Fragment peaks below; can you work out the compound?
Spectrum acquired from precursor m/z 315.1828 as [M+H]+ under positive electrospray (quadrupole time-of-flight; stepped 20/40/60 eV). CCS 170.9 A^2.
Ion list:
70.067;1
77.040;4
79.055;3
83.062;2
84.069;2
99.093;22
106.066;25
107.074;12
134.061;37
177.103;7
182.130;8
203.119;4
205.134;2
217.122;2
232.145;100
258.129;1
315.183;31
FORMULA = C17H22N4O2
SMILES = Cc1ccc(CC(=O)N2CCN(Cc3cc(C)on3)CC2)cn1
